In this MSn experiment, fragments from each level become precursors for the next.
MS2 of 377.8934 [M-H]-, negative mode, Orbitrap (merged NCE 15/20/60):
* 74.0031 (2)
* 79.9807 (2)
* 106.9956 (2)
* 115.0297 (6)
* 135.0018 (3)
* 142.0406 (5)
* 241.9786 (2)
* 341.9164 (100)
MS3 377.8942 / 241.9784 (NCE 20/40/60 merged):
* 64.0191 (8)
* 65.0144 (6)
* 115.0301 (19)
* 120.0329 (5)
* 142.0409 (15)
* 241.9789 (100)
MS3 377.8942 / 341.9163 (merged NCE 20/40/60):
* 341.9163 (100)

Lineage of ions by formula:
C8H7Cl3N3O4S2-, minus ClH gives C8H6Cl2N3O4S2-
Formula: C8H8Cl3N3O4S2
Smiles: Nc1cc(C(Cl)=C(Cl)Cl)c(S(N)(=O)=O)cc1S(N)(=O)=O
Name: Clorsulon
